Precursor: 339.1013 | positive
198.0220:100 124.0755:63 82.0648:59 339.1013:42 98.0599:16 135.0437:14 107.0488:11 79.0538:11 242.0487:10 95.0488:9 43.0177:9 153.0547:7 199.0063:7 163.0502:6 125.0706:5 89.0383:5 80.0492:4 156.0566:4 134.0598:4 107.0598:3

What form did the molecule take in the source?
[M+H]+
What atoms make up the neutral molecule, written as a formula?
C15H18N2O5S
Structural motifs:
carboxylic acid; sulfonamide; benzene ring
Structure, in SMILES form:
Cc1cc(C(=O)O)ccc1S(=O)(=O)NC(C)c1c(C)noc1C
MS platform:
Orbitrap ID-X
Energy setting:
stepped or merged NCE 20/30/60
